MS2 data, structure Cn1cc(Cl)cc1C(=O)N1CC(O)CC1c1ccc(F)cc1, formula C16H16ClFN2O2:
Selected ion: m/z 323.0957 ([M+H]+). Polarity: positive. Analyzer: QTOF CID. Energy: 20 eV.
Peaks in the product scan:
123.0607 114 C8H8F+
142.0061 999
147.0608 189 C10H8F+
164.0854 27
201.0435 78 C8H10ClN2O2+
227.0604 44
305.0855 46 C16H15ClFN2O+
323.0967 733 C16H17ClFN2O2+
Collision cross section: 172.2
